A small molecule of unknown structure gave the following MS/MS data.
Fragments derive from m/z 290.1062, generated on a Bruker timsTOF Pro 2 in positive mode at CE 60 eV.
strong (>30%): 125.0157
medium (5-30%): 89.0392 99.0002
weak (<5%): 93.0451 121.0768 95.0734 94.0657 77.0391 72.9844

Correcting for [M+H]+, the parent compound comes out at 290.1062 - 1.0073 = 289.0989 Da.
34 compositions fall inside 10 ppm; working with C15H16ClN3O (+2.5 ppm; RDBE 9).
Product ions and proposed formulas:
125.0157 C7H6Cl+, loss of C8H11N3O; chlorobenzyl
121.0768 C7H9N2+, loss of C8H8ClNO
93.0451 C5H5N2+, loss of C10H12ClNO
89.0392 C7H5+, loss of C8H12ClN3O
Rough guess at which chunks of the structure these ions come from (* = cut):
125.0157 *Cc1ccc(Cl)cc1
121.0768 *C1CCCc2[nH]ncc21
93.0451 *CCc1[nH]ncc1*
89.0392 *Cc1ccc(*)cc1
We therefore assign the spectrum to O=C(NCc1ccc(Cl)cc1)C1CCCc2[nH]ncc21, a compound of formula C15H16ClN3O.
Similar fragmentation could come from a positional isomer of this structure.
